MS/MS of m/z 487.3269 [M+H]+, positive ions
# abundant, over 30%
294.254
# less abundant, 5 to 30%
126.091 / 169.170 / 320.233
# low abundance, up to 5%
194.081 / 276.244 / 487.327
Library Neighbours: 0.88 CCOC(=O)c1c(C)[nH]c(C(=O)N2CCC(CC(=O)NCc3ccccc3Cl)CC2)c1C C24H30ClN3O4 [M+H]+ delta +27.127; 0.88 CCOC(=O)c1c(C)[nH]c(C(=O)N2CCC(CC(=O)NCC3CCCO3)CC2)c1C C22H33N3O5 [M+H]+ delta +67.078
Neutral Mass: 486.3206
Candidate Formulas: C28H43FN4S (+0.8 ppm), C20H39FN10O3 (+1.2 ppm), C26H45F2N2O2P (+2.0 ppm), C27H42N4O4 (-2.0 ppm), C26H50Cl2F2O (-2.2 ppm); 43 CHNOPSFCl formulas within 5 ppm
Formula: C27H42N4O4
Precursor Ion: C27H43N4O4+
Rdbe: 9
Groups: ester; amide; tertiary amine; piperidine; piperazine
Smiles: CCOC(=O)c1c(C)[nH]c(C(=O)N2CCC(CC(=O)N3CCN(C4CCCCC4)CC3)CC2)c1C
Instrument: Orbitrap ID-X
Collision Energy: NCE 30%
